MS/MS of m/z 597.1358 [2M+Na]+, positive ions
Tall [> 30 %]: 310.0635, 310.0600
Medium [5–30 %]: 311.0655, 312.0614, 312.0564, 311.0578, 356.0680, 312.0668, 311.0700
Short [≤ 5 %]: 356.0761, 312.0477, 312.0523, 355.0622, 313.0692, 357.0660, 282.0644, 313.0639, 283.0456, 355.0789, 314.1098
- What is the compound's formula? C13H15ClFNO3
- MS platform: Bruker timsTOF Pro 2
- CE: 20 eV
- CCS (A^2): 221.2
